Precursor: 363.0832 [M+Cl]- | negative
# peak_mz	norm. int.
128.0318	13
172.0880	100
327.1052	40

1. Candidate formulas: C17H14F2N4O (+0.7 ppm), C19H20O3S (+1.5 ppm), C16H21FO4S (-2.0 ppm), C15H19F2N2O2P (-4.3 ppm); 30 CHNOPSFCl formulas within 5 ppm
2. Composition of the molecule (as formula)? C17H14F2N4O
3. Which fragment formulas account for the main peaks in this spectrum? 327.1052 C17H13F2N4O-, 172.0880 C10H10N3-, 128.0318 C6H4F2N-
4. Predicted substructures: urea, benzene ring, pyrazole, aryl fluoride
5. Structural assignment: O=C(Nc1ccc(F)c(F)c1)Nc1cc(C)nn1-c1ccccc1
6. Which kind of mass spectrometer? Orbitrap ID-X
7. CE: NCE 20%
